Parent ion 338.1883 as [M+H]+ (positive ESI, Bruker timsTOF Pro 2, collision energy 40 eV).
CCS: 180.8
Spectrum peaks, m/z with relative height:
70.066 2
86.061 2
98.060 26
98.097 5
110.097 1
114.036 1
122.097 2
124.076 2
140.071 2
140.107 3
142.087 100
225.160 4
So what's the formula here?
C17H24FN3O3
Report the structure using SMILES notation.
Fc1cccnc1OC1CCN(CC(O)CN2CCCC2=O)CC1
